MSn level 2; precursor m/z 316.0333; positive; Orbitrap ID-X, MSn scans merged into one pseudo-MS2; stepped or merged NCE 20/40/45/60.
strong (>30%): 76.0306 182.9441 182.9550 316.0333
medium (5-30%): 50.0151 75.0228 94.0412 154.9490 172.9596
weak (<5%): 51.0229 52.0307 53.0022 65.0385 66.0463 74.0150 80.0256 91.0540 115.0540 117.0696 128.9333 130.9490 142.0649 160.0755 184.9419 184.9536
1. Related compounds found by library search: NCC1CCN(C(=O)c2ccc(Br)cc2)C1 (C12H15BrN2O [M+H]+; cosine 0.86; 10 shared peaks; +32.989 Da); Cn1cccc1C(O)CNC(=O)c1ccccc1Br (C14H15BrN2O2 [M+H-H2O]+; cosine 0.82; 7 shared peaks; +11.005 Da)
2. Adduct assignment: [M+H]+
3. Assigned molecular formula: C16H14BrNO
4. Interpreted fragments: 182.9441 C7H4BrO+; 154.9490 C6H4Br+; 76.0306 C6H4+; 75.0228 C6H3+
5. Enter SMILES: O=C(c1ccc(Br)cc1)N1CCc2ccccc2C1
